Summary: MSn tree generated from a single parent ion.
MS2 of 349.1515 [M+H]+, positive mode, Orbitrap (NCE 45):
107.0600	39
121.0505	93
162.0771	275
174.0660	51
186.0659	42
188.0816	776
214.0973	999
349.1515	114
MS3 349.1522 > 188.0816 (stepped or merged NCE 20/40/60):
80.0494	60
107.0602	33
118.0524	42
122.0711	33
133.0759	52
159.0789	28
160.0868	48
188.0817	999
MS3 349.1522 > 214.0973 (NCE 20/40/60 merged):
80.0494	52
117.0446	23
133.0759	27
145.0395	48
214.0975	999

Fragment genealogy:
C17H17N8O+ -(C7H7N5)-> C10H10N3O+
C17H17N8O+ -(C5H5N5)-> C12H12N3O+
Which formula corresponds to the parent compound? C17H16N8O. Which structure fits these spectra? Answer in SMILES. c1coc(-c2ccc(N3CCN(c4ccc5nncn5n4)CC3)nn2)c1.
